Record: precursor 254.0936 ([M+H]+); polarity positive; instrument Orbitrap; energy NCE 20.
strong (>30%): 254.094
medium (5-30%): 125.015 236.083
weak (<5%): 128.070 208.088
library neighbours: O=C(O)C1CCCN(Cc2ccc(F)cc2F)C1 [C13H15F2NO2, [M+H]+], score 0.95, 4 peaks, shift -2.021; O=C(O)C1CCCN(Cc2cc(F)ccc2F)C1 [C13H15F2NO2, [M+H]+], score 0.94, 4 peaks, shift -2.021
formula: C13H16ClNO2
precursor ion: C13H17ClNO2+
fragments: 236.083 C13H15ClNO+; 128.070 C6H10NO2+; 125.015 C7H6Cl+
neutral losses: H2O (water) to 236.083
smiles: O=C(O)C1CCCN(Cc2ccccc2Cl)C1
